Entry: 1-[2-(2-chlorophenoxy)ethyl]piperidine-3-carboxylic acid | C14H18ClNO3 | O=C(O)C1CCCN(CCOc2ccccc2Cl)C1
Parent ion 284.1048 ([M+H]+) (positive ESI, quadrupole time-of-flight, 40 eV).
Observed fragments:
82.0651:29[C5H8N+] 83.0732:45[C5H9N+] 84.0810:56[C5H10N+] 96.0811:45[C6H10N+] 110.0968:100[C7H12N+] 156.1027:69[C8H14NO2+] 238.1004:29[C13H17ClNO+]
